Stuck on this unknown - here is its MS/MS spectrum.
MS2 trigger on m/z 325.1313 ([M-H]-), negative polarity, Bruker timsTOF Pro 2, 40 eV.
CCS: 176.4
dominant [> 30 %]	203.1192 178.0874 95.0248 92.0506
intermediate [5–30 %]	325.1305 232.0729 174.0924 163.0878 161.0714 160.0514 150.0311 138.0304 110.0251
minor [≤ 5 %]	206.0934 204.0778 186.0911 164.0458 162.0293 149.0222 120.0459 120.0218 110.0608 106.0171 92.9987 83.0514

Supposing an [M-H]- ion, M works out to 325.1313 + 1.0073 = 326.1386 Da.
Within 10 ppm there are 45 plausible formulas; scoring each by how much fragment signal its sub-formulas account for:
C14H19FN4O4 -1.4 ppm, 97%
C17H18N4O3 +2.1 ppm, 97%
C12H19ClN8O +4.7 ppm, 95%
C11H19N8O2P +5.3 ppm, 95%
C14H22N4O3S -8.2 ppm, 97%
Fragment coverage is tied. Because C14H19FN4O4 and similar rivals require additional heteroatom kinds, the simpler C17H18N4O3 is chosen (+2.1 ppm; RDBE 11).
Reading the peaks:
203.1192 C12H15N2O-, loss of C5H2N2O2
160.0514 C8H6N3O-, loss of C9H11NO2
150.0311 C6H4N3O2-, loss of C11H13NO
95.0248 C4H3N2O-, loss of C13H14N2O2
92.0506 C6H6N-, loss of C11H11N3O3
Substructure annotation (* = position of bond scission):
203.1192 *N1CCCC(C(=O)Nc2ccccc2)C1
95.0248 *c1ccc(=O)[nH]n1
92.0506 *Nc1ccccc1
Formula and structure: C17H18N4O3; O=C(Nc1ccccc1)C1CCCN(C(=O)c2ccc(=O)[nH]n2)C1
